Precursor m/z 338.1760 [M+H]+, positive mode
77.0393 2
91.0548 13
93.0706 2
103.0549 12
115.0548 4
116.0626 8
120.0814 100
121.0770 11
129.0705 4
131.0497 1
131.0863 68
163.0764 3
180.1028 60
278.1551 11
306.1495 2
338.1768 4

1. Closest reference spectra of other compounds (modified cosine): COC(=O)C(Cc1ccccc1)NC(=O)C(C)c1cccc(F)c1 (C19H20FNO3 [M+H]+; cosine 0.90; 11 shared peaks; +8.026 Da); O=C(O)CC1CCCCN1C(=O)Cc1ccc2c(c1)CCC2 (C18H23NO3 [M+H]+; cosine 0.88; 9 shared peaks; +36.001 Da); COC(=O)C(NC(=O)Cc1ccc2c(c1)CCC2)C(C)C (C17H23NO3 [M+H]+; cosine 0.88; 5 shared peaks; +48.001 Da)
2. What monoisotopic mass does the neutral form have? 337.1678
3. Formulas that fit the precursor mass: C8H22F3N7O4 (+0.6 ppm), C21H23NO3 (+2.8 ppm), C11H21F2N7O3 (+3.9 ppm), C16H21F2N5O (-8.0 ppm), C11H27N7OS2 (-9.3 ppm); 35 CHNOPSFCl formulas within 10 ppm
4. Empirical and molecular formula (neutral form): C21H23NO3
5. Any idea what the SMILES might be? COC(=O)C(Cc1ccccc1)NC(=O)Cc1ccc2c(c1)CCC2
6. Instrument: Bruker timsTOF Pro 2
7. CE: 20/40/60 eV combined
8. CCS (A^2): 176.4
